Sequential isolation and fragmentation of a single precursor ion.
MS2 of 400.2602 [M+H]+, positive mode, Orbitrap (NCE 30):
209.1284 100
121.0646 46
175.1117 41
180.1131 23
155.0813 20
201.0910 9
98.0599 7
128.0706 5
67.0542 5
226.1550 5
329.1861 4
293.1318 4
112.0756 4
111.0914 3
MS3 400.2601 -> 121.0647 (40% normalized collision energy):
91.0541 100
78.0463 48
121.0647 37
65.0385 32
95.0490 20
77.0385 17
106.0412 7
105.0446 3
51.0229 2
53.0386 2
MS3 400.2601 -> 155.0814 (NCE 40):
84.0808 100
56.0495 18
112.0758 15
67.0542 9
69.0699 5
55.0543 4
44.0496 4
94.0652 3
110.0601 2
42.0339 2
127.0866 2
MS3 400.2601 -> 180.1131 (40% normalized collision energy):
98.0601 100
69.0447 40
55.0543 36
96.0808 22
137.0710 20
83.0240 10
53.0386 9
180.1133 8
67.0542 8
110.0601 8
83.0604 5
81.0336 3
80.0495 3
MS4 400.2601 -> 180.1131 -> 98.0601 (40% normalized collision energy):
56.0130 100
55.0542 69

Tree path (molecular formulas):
C23H34N3O3+ -(C15H25N3O2)-> C8H9O+
C23H34N3O3+ -(C16H23NO)-> C7H11N2O2+
C23H34N3O3+ -(C14H20O2)-> C9H14N3O+ -(C4H6N2)-> C5H8NO+
{"formula": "C23H33N3O3", "smiles": "COc1cccc(CC(NC(=O)C2CCCN(C(=O)N3CCCC3)C2)C2CC2)c1"}
